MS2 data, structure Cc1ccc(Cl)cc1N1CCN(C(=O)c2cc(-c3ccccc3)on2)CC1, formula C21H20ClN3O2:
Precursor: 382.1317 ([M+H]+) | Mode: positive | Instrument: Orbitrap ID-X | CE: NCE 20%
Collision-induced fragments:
mass, Abund
382.132, 100
339.089, 24
241.097, 5
237.079, 8
215.082, 4
